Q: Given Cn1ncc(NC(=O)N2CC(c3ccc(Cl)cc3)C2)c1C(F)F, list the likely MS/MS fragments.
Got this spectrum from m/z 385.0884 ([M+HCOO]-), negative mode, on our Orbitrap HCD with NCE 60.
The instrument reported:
41.9981 100
146.0229 53
160.0385 47
44.9978 38
201.0221 36
161.0464 34
133.0277 21
134.0356 21
79.0297 18
145.0152 17
106.0406 16
107.0246 16
81.0453 14
176.0269 10
64.0063 9
65.0140 9
216.0457 9
121.0516 8
172.0340 8
201.0586 8
